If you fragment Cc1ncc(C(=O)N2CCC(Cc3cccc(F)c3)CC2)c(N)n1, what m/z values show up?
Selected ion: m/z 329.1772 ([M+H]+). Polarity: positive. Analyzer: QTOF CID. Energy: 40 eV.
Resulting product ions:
m/z              интенсивность
=================================
68.0142          7
95.0246          46
97.0403          20
136.0512         36
138.0669         100
192.1191         18
194.1347         54
329.1780         27
